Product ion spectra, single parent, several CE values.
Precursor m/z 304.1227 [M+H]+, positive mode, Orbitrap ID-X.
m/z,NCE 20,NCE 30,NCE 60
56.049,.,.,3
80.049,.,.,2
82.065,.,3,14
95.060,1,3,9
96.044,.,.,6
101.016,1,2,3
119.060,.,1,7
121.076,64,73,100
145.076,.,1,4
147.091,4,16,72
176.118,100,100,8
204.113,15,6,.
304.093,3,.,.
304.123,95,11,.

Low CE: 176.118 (C10H14N3+) most intense. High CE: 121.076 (C7H9N2+) most intense.
{"fragments": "204.113 C11H14N3O+, 176.118 C10H14N3+, 147.091 C9H11N2+, 121.076 C7H9N2+, 82.065 C5H8N+", "formula": "C14H17N5OS", "smiles": "O=C(CN1CCN(c2ccccn2)CC1)Nc1nccs1"}
